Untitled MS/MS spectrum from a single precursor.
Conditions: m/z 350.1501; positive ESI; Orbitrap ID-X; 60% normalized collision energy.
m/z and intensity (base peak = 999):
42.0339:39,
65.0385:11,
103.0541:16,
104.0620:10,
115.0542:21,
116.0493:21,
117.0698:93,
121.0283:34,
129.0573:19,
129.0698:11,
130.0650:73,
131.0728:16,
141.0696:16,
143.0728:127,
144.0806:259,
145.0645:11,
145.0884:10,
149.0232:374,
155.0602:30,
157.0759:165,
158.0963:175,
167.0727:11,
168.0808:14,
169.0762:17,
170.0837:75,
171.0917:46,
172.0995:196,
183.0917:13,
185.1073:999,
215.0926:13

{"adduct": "[M+H]+", "formula": "C20H19N3O3", "smiles": "Cn1nccc1-c1ccc(CCNC(=O)c2ccc3c(c2)OCO3)cc1", "name": "N-{2-[4-(1-methyl-1H-pyrazol-5-yl)phenyl]ethyl}-2H-1,3-benzodioxole-5-carboxamide"}
